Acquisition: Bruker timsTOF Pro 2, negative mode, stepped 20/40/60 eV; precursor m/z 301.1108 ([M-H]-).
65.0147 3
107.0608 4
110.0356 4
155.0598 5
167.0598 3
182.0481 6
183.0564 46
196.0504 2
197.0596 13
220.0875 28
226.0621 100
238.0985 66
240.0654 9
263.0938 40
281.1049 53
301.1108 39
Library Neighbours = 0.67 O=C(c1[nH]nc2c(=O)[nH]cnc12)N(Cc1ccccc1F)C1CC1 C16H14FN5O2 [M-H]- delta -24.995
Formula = C15H15FN4O2
Fragments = 281.1049 C15H13N4O2-, 238.0985 C14H12N3O-, 226.0621 C12H8N3O2-
Rdbe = 10
Groups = amide; benzene ring; pyrazole; aryl fluoride
Smiles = NC(=O)c1cc(C(=O)N(Cc2ccccc2F)C2CC2)n[nH]1
